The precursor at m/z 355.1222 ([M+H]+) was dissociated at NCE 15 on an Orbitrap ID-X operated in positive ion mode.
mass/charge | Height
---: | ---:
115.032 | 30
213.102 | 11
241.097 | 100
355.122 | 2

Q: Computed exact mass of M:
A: 354.1150
Q: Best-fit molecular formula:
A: C18H18N4O2S
Q: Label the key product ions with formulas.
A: 241.097 C14H13N2O2+, 213.102 C13H13N2O+, 115.032 C4H7N2S+
Q: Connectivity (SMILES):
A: Cc1ccc(-c2ccc(=O)n(C(C)C(=O)Nc3ncc(C)s3)n2)cc1
